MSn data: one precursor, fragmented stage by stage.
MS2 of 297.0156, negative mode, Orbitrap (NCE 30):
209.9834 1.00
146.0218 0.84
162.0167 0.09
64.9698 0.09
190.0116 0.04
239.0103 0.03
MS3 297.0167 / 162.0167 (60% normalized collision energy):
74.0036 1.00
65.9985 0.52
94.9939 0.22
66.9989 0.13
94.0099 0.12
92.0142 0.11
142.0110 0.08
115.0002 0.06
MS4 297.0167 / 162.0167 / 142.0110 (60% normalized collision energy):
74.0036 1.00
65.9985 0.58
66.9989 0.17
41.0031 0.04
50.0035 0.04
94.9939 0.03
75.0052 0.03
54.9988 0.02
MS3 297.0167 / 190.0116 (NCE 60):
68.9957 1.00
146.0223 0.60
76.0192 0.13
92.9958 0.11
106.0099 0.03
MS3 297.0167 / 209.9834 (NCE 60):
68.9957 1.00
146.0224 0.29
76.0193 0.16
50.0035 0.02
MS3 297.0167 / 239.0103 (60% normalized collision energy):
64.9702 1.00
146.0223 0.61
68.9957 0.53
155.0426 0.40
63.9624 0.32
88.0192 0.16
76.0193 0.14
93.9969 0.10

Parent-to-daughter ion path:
C9H8F3N2O4S-, minus C2H2O2 gives C7H6F3N2O2S-
Which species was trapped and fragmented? [M-H]-. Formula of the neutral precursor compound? C9H9F3N2O4S. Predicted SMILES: CN(CC(=O)O)S(=O)(=O)c1ccc(C(F)(F)F)nc1.
